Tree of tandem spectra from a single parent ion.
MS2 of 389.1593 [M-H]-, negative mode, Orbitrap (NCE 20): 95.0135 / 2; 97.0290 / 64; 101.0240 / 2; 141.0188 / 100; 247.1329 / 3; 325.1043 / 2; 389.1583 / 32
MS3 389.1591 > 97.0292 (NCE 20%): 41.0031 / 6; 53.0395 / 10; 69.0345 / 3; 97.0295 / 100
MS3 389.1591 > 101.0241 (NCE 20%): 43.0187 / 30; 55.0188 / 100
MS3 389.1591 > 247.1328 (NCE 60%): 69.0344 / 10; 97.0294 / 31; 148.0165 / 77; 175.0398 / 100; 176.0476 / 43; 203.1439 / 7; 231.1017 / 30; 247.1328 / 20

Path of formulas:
C21H25O7- -(C16H20O5)-> C5H5O2-
C21H25O7- -(C17H20O4)-> C4H5O3-
C21H25O7- -(C6H6O4)-> C15H19O3-
Formula	C21H26O7
Class	Organoheterocyclic compounds > Naphthofurans
Smiles	CC1(C)CCCC2(C)C1C(OC(=O)C=CC=CC(=O)O)C=C1COC(=O)C12O
